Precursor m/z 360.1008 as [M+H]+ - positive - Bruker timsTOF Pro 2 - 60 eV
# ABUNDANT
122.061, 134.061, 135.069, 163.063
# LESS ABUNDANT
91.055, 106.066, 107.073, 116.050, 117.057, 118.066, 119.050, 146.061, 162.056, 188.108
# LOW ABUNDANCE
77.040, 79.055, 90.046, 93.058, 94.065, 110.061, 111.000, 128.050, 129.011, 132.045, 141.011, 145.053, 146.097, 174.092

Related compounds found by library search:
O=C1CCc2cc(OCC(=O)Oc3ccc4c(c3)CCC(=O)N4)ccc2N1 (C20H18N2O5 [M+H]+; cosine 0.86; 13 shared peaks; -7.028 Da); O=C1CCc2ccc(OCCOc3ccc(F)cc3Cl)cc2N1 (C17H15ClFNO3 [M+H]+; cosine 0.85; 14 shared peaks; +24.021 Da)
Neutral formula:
C19H18ClNO4
Ion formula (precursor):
C19H19ClNO4+
Major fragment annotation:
163.063 C9H9NO2+, 135.069 C8H9NO+, 134.061 C8H8NO+
Assigned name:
2-oxo-1,2,3,4-tetrahydroquinolin-6-yl 2-(4-chlorophenoxy)-2-methylpropanoate
Canonical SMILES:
CC(C)(Oc1ccc(Cl)cc1)C(=O)Oc1ccc2c(c1)CCC(=O)N2
